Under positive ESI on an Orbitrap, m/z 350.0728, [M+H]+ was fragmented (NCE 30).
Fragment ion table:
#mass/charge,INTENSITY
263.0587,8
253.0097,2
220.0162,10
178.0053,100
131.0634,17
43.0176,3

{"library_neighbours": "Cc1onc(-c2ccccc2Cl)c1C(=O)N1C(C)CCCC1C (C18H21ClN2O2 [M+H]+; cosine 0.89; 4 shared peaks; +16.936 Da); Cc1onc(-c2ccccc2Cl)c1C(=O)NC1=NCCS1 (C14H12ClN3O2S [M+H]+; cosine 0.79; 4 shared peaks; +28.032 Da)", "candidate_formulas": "C9H16ClN9S2 (-1.0 ppm), C16H16ClN3O2S (+1.0 ppm), C13H20Cl2F3NS (+2.8 ppm), C13H14ClF6NO (-3.7 ppm), C11H16ClF4N3OS (+4.7 ppm); 53 CHNOPSFCl formulas within 5 ppm", "formula": "C16H16ClN3O2S", "precursor_ion": "C16H17ClN3O2S+", "fragments": "263.0587 C13H12ClN2O2+; 220.0162 C11H7ClNO2+; 178.0053 C9H5ClNO+; 131.0634 C5H11N2S+", "smiles": "CCSC1=NCCN1C(=O)c1c(-c2ccccc2Cl)noc1C"}
